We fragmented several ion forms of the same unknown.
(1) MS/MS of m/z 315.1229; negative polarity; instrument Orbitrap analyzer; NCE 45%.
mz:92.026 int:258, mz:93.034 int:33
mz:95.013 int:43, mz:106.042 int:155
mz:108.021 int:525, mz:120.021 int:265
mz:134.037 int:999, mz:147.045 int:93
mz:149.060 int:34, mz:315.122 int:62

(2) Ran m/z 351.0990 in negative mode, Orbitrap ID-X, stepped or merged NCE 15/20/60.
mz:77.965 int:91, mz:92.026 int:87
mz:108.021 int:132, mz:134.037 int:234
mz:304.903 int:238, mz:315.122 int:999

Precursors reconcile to 316.1302 from 315.1229 as [M-H]-, 316.1296 from 351.0990 as [M+Cl]-.
FORMULA: C18H20O5
FRAGMENTS: from the [M+Cl]- precursor, 315.122 C18H19O5-, 134.037 C8H6O2-, 92.026 C6H4O-
CLASS: Chalcones and dihydrochalcones
NP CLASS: Shikimates and Phenylpropanoids > Flavonoids
SMILES: COc1cc(OC)c(CCC(=O)c2ccc(O)cc2)c(OC)c1
NAME: Loureirin B
